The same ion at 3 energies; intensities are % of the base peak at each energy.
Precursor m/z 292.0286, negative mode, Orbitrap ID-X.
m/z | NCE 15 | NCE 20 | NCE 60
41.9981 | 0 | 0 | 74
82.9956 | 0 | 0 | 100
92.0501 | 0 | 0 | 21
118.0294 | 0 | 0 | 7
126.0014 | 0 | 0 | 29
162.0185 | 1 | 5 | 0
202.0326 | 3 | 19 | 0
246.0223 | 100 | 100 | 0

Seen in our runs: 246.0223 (C12H8NO3S-) tops the low-energy scan, 82.9956 (C4H3S-) tops the high-energy scan.
1. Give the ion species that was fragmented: [M+HCOO]-
2. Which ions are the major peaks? 246.0223 C12H8NO3S-, 202.0326 C11H8NOS-, 126.0014 C5H4NOS-, 92.0501 C6H6N-, 82.9956 C4H3S-, 41.9981 CNO-
3. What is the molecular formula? C12H9NO3S
4. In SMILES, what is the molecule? O=C(O)c1cccc(NC(=O)c2cccs2)c1
